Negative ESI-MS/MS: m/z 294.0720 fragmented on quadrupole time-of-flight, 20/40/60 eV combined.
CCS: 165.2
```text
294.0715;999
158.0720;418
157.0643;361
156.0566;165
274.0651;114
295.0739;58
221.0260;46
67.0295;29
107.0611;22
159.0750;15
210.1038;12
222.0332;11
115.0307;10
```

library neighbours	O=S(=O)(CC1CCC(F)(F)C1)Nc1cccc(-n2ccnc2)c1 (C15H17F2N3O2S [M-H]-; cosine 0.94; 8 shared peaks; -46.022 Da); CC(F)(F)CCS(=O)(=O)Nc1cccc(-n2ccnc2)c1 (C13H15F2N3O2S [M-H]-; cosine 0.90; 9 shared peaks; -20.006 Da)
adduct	[M-H]-
formula	C13H14FN3O2S
fragments	274.0651 C13H12N3O2S-, 221.0260 C9H7N3O2S-, 158.0720 C9H8N3-, 156.0566 C9H6N3-
smiles	O=S(=O)(CC1(F)CC1)Nc1cccc(-n2ccnc2)c1
